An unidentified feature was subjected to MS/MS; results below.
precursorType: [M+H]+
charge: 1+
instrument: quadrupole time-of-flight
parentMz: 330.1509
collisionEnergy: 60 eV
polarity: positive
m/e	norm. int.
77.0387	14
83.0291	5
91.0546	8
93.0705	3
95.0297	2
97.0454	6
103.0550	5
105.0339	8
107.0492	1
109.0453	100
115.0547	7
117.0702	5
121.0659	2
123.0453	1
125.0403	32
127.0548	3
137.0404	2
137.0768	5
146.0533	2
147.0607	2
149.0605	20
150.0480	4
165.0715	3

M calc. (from [M+H]+): 330.1509 - 1.0073 = 329.1436 Da
Mass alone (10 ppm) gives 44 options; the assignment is C19H20FNO3, error +2.7 ppm, RDBE 10.
Can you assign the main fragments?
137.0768 C9H10F+, loss of C10H11NO3
125.0403 C7H6FO+, loss of C12H15NO2
115.0547 C9H7+, loss of C10H14FNO3
109.0453 C7H6F+, loss of C12H15NO3; fluorobenzyl
105.0339 C7H5O+, loss of C12H16FNO2
97.0454 C6H6F+, loss of C13H15NO3
91.0546 C7H7+, loss of C12H14FNO3; benzyl/tropylium
83.0291 C5H4F+, loss of C14H17NO3
77.0387 C6H5+, loss of C13H16FNO3; phenyl
Suggested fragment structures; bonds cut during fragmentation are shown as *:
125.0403 *COc1ccc(F)cc1*
97.0454 *c1ccc(F)cc1*
Hence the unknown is Fc1ccc2c(c1)C(NCc1cccc3c1OCCO3)CCCO2, corresponding to C19H20FNO3.
